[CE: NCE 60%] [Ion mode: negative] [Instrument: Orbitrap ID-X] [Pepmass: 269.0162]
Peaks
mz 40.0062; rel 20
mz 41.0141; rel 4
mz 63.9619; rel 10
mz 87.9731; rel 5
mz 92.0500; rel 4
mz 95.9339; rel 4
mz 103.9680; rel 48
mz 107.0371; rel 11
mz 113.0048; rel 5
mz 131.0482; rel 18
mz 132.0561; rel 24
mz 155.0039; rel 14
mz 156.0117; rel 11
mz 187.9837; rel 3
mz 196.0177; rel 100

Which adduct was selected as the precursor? [M-H]-
So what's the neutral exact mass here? 270.0245
Which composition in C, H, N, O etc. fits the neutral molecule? C9H10N4O2S2
Fragment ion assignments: 156.0117 C6H6NO2S-, 113.0048 C3H3N3S-, 63.9619 O2S-
Notes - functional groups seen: aniline nitrogen, sulfonamide, benzene ring
What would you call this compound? sulfamethizole
Deduced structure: Cc1nnc(NS(=O)(=O)c2ccc(N)cc2)s1
